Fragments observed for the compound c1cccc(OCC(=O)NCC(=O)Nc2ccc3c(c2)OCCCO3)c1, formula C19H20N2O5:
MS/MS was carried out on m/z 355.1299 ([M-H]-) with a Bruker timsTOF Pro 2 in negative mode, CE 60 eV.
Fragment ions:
93.0343  100, 107.0373  5, 108.0456  4, 120.0454  8, 132.0464  2, 133.0532  7, 134.0241  10, 134.0613  15, 147.0328  7, 160.0388  4, 174.0556  5
CCS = 190.4
